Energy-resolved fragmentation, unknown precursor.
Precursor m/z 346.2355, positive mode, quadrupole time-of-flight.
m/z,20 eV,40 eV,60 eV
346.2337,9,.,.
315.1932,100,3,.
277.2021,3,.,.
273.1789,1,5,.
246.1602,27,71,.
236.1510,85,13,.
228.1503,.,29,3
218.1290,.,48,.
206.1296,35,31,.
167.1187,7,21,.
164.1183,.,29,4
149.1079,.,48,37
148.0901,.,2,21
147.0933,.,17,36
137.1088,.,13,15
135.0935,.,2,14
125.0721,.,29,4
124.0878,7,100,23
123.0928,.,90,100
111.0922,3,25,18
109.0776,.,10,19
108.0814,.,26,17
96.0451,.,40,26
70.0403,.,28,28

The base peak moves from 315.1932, C16H23N6O+, at the lowest energy to 123.0928, C7H11N2+, at the highest.
{"adduct": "[M+H]+", "fragments": "315.1932 C16H23N6O+, 246.1602 C14H20N3O+, 236.1510 C11H18N5O+, 228.1503 C14H18N3+, 218.1290 C12H16N3O+, 206.1296 C11H16N3O+, 167.1187 C9H15N2O+, 164.1183 C9H14N3+", "formula": "C17H27N7O", "smiles": "Cc1nn(C)c(C)c1C1C(NC(C)CCn2cncn2)CC(=O)N1C"}
